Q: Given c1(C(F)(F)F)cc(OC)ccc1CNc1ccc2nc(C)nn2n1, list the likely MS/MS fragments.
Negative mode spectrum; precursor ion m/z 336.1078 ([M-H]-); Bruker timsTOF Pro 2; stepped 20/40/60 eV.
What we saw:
91.031 / 9
106.042 / 10
110.039 / 12
133.052 / 100 = C6H5N4-
160.014 / 30
175.036 / 32
266.106 / 16 = C14H12N5O-
336.112 / 60
